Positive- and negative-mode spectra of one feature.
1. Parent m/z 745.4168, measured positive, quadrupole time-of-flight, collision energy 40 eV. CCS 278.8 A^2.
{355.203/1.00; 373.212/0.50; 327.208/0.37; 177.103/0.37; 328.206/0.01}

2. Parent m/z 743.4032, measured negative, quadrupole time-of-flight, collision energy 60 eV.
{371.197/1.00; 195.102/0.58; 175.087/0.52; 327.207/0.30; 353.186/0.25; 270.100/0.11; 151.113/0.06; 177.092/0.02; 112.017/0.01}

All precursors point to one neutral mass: 372.2048 from 745.4168 as [2M+H]+; 372.2052 from 743.4032 as [2M-H]-.
Q: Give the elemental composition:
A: C21H28N2O4
Q: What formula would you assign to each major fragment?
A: from the [2M-H]- precursor, 371.197 C21H27N2O4-, 353.186 C21H25N2O3-, 327.207 C20H27N2O2-, 195.102 C11H15O3-, 175.087 C10H11N2O-
Q: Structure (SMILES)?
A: CC(CC(=O)O)(C(=O)Nc1ccc(N2CCCC2=O)cc1)C1CCCCC1
Q: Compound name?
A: 3-cyclohexyl-3-methyl-3-{[4-(2-oxopyrrolidin-1-yl)phenyl]carbamoyl}propanoic acid
